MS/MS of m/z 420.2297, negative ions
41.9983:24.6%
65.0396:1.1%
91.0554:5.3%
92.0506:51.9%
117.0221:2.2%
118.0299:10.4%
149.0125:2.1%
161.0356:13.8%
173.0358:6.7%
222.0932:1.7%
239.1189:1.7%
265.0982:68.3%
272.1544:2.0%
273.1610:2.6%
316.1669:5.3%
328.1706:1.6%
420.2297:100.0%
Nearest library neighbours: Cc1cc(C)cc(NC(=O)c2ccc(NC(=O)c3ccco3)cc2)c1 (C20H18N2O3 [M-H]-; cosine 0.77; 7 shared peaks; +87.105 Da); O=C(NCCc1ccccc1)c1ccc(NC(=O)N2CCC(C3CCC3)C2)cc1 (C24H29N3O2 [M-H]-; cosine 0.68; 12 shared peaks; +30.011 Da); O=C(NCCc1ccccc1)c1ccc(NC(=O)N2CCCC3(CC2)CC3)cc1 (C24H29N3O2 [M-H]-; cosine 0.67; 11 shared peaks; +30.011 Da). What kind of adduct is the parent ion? [M-H]-. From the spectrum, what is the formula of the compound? C25H31N3O3. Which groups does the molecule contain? amide; urea; benzene ring; pyrrolidine. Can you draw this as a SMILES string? O=C(NCCc1ccccc1)c1ccc(NC(=O)N2CCC(C3CCOCC3)C2)cc1. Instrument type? Orbitrap ID-X, MSn scans merged into one pseudo-MS2. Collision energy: stepped or merged NCE 20/40/45/60.
